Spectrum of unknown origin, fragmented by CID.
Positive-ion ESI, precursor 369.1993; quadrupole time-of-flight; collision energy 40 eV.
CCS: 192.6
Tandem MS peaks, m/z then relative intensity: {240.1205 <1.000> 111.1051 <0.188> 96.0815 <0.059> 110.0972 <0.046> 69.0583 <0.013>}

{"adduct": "[M+H]+", "formula": "C19H26F2N2O3", "smiles": "O=C(NCC1CCCO1)C(C)N1CCC(Oc2ccc(F)cc2F)CC1", "name": "2-[4-(2,4-difluorophenoxy)piperidin-1-yl]-N-[(oxolan-2-yl)methyl]propanamide"}
